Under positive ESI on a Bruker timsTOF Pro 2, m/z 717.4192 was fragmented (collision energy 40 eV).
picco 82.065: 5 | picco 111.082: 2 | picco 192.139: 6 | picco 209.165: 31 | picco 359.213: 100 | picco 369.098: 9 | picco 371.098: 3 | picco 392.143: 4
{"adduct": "[2M+H]+", "formula": "C21H27FN2O2", "groups": "amide; benzene ring; piperidine; pyrrolidine; aryl fluoride", "smiles": "c1ccc(F)c(CCC(=O)NC2C3CN(C(=O)C4CC4CCC)CC32)c1"}
